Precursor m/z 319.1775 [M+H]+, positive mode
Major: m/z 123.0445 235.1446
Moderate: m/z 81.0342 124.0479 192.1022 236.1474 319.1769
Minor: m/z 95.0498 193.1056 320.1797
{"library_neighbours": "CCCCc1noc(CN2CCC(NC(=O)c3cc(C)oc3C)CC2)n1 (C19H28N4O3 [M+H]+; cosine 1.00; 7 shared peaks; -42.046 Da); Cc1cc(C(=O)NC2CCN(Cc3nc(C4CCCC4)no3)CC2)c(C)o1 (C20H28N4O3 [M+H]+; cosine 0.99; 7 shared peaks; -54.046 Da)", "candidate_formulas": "C9H22N10OS (+1.1 ppm), C16H22N4O3 (+3.2 ppm), C16H22F4N2 (-5.3 ppm), C11H23ClN8O (+5.9 ppm); 24 CHNOPSFCl formulas within 10 ppm", "formula": "C16H22N4O3", "fragments": "235.1446 C13H19N2O2+; 192.1022 C11H14NO2+; 123.0445 C7H7O2+; 81.0342 C5H5O+", "smiles": "Cc1cc(C(=O)NC2CCN(Cc3nnc(C)o3)CC2)c(C)o1", "instrument": "Bruker timsTOF Pro 2", "collision_energy": "stepped 20/40/60 eV", "ccs": "180.2"}
